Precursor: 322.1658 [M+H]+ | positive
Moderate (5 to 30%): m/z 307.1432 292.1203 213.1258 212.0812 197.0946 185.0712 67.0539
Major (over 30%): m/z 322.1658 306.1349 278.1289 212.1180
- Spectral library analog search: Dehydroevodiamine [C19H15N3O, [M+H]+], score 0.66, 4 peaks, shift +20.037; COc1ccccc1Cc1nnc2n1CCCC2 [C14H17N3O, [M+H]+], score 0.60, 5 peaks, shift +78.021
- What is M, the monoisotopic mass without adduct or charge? 321.1590
- Possible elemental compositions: C18H19N5O (-1.4 ppm), C10H21ClFN9 (-2.3 ppm), C12H24ClF4N3 (-3.0 ppm); 12 CHNOPSFCl formulas within 5 ppm
- What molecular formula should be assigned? C18H19N5O
- Identify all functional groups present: aniline nitrogen, benzene ring, pyrimidine
- Structure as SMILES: Cc1ccc(Oc2ccc(Nc3cc(C(C)C)ncn3)cc2)nn1
- MS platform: Orbitrap ID-X
- CE: 45% (normalized)
